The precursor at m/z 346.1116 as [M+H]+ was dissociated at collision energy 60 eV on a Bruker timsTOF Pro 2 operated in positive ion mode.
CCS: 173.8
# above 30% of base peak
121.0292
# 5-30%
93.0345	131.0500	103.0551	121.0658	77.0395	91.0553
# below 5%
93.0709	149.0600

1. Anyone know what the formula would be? C18H19NO4S
2. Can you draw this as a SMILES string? c1ccc(OCC)c(C(=O)N2CCS(=O)(=O)c3ccccc3C2)c1
